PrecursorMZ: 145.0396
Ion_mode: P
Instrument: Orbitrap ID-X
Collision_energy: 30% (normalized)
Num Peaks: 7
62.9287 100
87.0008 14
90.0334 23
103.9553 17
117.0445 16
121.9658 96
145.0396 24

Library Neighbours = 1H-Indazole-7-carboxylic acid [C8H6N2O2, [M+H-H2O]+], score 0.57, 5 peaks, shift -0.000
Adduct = [M+H-H2O]+
Formula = C8H6N2O2
Precursor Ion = C8H5N2O+
